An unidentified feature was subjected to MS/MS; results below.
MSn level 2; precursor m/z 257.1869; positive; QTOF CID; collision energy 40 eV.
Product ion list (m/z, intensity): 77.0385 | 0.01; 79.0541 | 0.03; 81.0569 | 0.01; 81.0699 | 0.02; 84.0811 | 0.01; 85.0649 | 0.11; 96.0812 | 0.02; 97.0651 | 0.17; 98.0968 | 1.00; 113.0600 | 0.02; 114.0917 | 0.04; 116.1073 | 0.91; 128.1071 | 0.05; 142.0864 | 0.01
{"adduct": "[M+H]+", "formula": "C13H24N2O3", "smiles": "CC1CN(C(=O)C2(CN)CCOCC2)CC(C)O1"}
